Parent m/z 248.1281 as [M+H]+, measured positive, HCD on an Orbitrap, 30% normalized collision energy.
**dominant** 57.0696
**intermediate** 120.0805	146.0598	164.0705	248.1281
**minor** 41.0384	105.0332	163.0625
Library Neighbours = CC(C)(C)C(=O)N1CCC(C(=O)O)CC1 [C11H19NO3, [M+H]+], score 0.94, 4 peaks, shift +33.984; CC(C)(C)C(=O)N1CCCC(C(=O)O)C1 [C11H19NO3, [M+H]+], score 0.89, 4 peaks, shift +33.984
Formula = C14H17NO3
Diagnostic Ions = 105.0332 = benzoyl, 57.0696 = butyl cation
Rdbe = 7
Groups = carboxylic acid; amide; benzene ring
Smiles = CC(C)(C)C(=O)N1CCc2cc(C(=O)O)ccc21
